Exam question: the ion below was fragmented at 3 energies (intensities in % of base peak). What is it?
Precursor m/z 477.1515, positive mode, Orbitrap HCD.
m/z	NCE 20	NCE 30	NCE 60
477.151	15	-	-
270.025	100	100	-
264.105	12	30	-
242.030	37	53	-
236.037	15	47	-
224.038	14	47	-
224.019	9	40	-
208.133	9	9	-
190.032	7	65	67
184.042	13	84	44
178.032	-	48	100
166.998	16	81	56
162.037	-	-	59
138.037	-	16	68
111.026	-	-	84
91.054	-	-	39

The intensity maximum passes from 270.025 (C11H12NO3S2+) at low energy to 178.032 (C9H8NOS+) at high energy.
- Name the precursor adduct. [M+H]+
- Peak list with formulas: 270.025 C11H12NO3S2+; 264.105 C14H18NO2S+; 242.030 C10H12NO2S2+; 236.037 C11H10NO3S+; 224.038 C10H10NO3S+; 224.019 C10H10NOS2+; 190.032 C10H8NOS+; 184.042 C8H10NO2S+
- Deduce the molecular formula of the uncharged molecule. C23H28N2O5S2
- State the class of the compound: Carboxylic acids and derivatives / Amino acids, peptides, and analogues
- Structure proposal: CCOC(=O)C(CCc1ccccc1)NC1CSC(c2cccs2)CN(CC(=O)O)C1=O
- Give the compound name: Temocapril
